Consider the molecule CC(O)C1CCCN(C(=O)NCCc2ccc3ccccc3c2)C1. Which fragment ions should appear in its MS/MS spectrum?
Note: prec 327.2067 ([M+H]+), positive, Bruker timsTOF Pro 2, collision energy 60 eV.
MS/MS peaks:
112.1125 999
155.0856 786
84.0811 730
153.0701 514
154.0772 331
83.0733 317
70.0656 315
82.0656 294
127.0541 234
129.0697 220
115.0545 177
128.0619 167
68.0500 111
130.1224 94
95.0861 73
83.0860 65
152.0622 63
88.0396 50
